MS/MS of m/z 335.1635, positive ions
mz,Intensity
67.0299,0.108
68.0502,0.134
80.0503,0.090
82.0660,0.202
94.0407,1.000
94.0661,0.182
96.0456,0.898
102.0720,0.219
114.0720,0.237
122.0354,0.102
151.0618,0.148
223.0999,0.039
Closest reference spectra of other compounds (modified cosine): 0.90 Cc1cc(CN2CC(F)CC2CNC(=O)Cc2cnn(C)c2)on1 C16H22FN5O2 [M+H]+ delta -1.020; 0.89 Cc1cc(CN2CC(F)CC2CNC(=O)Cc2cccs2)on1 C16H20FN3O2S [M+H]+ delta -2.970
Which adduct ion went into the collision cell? [M+H]+
Mass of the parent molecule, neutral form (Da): 334.1554
Give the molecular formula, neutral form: C15H19FN6O2
IHD? 9
Assigned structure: Cc1cc(CN2CC(F)CC2CNC(=O)c2nccnc2N)on1
Name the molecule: 3-amino-N-{[(2S,4S)-4-fluoro-1-[(3-methyl-1,2-oxazol-5-yl)methyl]pyrrolidin-2-yl]methyl}pyrazine-2-carboxamide
Which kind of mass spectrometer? Bruker timsTOF Pro 2
CE: 60 eV
CCS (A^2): 175.6
